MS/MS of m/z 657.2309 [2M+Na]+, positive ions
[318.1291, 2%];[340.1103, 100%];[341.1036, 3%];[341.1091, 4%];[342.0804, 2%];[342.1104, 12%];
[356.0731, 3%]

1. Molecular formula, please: C16H19N3O2S
2. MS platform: Bruker timsTOF Pro 2
3. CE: 20 eV
4. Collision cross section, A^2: 255.0
